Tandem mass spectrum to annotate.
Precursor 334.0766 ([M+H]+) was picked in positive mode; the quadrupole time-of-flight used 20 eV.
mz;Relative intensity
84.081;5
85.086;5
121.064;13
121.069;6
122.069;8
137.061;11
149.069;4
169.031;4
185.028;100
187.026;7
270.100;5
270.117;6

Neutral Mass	333.0705
Precursor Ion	C13H20NO5S2+
Fragments	270.117 C13H20NO3S+, 185.028 C8H9O3S+, 121.064 C8H9O+
Neutral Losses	O2S (sulfur dioxide) to 270.117
Formula	C13H19NO5S2
Rdbe	5
Groups	methoxy, sulfonamide, benzene ring
Smiles	COc1ccc(S(=O)(=O)NC2CS(=O)(=O)C2(C)C)c(C)c1
Name	N-[(3S)-2,2-dimethyl-1,1-dioxo-1lambda6-thietan-3-yl]-4-methoxy-2-methylbenzene-1-sulfonamide
